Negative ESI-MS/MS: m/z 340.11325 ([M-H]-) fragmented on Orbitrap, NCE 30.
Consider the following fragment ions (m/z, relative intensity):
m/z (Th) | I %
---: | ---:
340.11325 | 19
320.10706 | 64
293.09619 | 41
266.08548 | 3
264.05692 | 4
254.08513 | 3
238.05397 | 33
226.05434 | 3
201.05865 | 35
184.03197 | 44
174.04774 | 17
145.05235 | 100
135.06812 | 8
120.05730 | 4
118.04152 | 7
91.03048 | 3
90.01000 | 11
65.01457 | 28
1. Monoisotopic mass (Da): 341.1200
2. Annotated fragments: 320.10706 C16H11FN7-, 293.09619 C15H10FN6-, 184.03197 C10H3FN3-
3. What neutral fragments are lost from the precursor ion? FH (hydrogen fluoride) to 320.10706
4. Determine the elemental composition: C16H13F2N7
5. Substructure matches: aniline nitrogen, nitrile, benzene ring, pyrazole, pyrimidine, aryl fluoride
6. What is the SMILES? C(C)c1nn(-c2cc(Nc3c(F)cccc3F)ncn2)c(N)c1C#N
7. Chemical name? 5-amino-1-[6-(2,6-difluoroanilino)-4-pyrimidinyl]-3-ethyl-1H-pyrazole-4-carbonitrile
